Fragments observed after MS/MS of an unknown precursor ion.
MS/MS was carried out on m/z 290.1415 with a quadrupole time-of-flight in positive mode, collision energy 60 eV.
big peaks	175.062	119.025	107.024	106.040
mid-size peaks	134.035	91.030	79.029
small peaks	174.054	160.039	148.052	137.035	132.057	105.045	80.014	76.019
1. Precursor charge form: [M+H]+
2. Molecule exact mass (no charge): 289.1339
3. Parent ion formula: C14H17FN5O+
4. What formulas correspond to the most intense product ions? 175.062 C8H7N4O+; 160.039 C7H4N4O+; 107.024 C5H3N2O+
5. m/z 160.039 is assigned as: C7H4N4O+
6. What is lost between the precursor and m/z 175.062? C6H10FN
7. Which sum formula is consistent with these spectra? C14H16FN5O
8. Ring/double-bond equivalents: 9
9. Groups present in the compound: urea; pyridine
10. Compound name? 3-cyclopropyl-3-fluoro-N-{2-methyl-[1,2,4]triazolo[1,5-a]pyridin-6-yl}azetidine-1-carboxamide
11. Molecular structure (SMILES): Cc1nc2ccc(NC(=O)N3CC(F)(C4CC4)C3)cn2n1
